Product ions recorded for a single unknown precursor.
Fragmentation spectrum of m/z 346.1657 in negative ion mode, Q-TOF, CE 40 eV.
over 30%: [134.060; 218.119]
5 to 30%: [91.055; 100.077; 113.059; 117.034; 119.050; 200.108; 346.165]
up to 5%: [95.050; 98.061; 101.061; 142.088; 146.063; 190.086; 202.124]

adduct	[M-H]-
formula	C19H25NO5
groups	carboxylic acid; amide; benzene ring; piperidine
smiles	O=C(O)c1cccc(CC(=O)N2CCC(OCC3CCCO3)CC2)c1
name	3-(2-oxo-2-{4-[(oxolan-2-yl)methoxy]piperidin-1-yl}ethyl)benzoic acid
